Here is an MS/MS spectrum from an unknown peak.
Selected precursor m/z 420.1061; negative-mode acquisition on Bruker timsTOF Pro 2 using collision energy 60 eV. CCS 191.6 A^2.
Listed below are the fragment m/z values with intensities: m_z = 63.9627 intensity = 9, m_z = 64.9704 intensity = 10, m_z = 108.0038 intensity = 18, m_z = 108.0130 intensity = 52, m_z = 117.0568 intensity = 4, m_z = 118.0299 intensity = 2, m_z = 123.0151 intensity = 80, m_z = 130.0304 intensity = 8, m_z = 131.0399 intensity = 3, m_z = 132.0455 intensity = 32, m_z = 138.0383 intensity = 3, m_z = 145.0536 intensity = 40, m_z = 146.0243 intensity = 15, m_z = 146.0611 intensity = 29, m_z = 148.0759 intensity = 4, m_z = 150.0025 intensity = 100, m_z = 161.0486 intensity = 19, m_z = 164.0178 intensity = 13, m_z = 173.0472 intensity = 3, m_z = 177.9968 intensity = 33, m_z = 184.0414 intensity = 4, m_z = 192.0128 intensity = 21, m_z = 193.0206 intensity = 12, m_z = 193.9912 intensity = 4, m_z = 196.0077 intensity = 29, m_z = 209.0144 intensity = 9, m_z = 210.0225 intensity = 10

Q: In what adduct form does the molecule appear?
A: [M-H]-
Q: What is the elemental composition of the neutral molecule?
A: C19H23N3O4S2
Q: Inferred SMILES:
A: CSc1ccccc1NC(=O)CN(C)C(=O)c1cccc(S(=O)(=O)N(C)C)c1
